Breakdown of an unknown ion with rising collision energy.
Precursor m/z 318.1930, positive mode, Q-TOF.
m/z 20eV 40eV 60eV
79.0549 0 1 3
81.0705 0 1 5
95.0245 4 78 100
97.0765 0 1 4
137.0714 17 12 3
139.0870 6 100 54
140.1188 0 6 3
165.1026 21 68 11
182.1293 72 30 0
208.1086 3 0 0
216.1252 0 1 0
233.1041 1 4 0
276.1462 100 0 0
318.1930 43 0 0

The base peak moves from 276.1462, C13H18N5O2+, at the lowest energy to 95.0245, C4H3N2O+, at the highest.
Q: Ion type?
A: [M+H]+
Q: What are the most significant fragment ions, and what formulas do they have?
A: 276.1462 C13H18N5O2+; 182.1293 C9H16N3O+; 165.1026 C9H13N2O+; 139.0870 C7H11N2O+; 137.0714 C7H9N2O+; 95.0245 C4H3N2O+
Q: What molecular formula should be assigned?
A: C16H23N5O2
Q: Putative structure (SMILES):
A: Cc1nnc(C2CCCN(C(=O)c3ccnn3C(C)C)C2C)o1
Q: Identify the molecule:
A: (2S,3S)-2-methyl-3-(5-methyl-1,3,4-oxadiazol-2-yl)-1-[1-(propan-2-yl)-1H-pyrazole-5-carbonyl]piperidine
